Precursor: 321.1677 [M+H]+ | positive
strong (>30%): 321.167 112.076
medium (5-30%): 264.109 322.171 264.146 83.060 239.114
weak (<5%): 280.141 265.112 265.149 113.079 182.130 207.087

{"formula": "C14H20N6O3", "smiles": "Cc1nonc1C(=O)NCC1OCCN(C)C1c1cncn1C", "instrument": "Bruker timsTOF Pro 2", "collision_energy": "20 eV", "ccs": "171.2"}
